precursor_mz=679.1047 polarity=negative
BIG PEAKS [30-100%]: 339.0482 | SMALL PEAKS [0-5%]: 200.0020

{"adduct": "[2M-H]-", "formula": "C14H16N2O4S2", "precursor_ion": "C28H31N4O8S4-", "groups": "carboxylic acid; sulfonamide; benzene ring; thiazole", "smiles": "CCc1cnc(CCNS(=O)(=O)c2cccc(C(=O)O)c2)s1", "instrument": "Bruker timsTOF Pro 2", "collision_energy": "20 eV", "ccs": "239.5"}
